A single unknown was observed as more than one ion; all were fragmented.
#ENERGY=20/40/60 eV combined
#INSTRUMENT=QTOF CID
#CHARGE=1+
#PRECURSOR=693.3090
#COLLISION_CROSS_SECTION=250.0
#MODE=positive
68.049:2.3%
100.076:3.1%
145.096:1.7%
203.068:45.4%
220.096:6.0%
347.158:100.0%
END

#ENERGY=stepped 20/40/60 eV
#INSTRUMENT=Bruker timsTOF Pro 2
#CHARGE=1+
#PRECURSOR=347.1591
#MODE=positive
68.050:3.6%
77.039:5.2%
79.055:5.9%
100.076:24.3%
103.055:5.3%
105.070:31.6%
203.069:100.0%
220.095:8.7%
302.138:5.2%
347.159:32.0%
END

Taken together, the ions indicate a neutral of 346.1509 from 693.3090 as [2M+H]+, 346.1518 from 347.1591 as [M+H]+.
Question: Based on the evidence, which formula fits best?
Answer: C16H21F3N2O3
Question: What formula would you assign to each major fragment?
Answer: from the [M+H]+ precursor, 220.095 C10H13F3NO+, 203.069 C10H10F3O+, 105.070 C8H9+, 100.076 C5H10NO+, 79.055 C6H7+
Question: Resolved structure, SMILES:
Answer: COC1CNC(C(=O)NCc2ccc(C)cc2OCC(F)(F)F)C1
